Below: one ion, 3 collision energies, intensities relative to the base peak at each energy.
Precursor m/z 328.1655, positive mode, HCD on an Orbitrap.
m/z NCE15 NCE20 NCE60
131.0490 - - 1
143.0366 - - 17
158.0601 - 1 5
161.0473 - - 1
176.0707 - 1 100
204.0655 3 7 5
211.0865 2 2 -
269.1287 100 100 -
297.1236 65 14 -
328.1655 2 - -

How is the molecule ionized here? [M+H]+. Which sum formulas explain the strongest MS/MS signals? 297.1236 C17H17N2O3+, 269.1287 C16H17N2O2+, 143.0366 C9H5NO+. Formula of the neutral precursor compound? C18H21N3O3. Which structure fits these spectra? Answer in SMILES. CNC(=O)C1(NC(=O)c2cc3ccccc3c(OC)n2)CCCC1.
